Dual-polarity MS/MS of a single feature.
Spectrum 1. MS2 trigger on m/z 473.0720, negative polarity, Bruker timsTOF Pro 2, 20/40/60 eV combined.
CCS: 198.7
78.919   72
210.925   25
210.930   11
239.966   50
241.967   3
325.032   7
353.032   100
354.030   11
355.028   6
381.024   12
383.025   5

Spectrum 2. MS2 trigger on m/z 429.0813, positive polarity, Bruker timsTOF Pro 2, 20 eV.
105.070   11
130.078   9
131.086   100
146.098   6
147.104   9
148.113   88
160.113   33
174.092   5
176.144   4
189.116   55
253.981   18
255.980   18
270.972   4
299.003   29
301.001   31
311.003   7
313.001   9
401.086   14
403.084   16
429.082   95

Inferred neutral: 428.0738 from 473.0720 as [M+HCOO]-, 428.0740 from 429.0813 as [M+H]+
1. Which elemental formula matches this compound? C21H21BrN2O3
2. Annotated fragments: from the [M+H]+ precursor, 299.003 C11H12BrN2O3+, 189.116 C12H15NO+, 160.113 C11H14N+, 148.113 C10H14N+, 131.086 C10H11+
3. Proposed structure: CCOc1cc(C#N)cc(Br)c1OCC(=O)NCC1(c2ccccc2)CC1
